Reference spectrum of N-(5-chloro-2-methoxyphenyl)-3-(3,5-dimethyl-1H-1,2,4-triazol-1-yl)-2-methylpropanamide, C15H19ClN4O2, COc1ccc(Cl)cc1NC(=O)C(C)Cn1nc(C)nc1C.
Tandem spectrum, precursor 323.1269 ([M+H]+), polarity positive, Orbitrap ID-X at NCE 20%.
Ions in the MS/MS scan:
BEGIN PEAKS
m/z 69.033; relInt 5; ion C4H5O+
m/z 98.071; relInt 15; ion C4H8N3+
m/z 166.097; relInt 17; ion C8H12N3O+
m/z 226.063; relInt 41; ion C11H13ClNO2+
m/z 323.127; relInt 100; ion C15H20ClN4O2+
END PEAKS
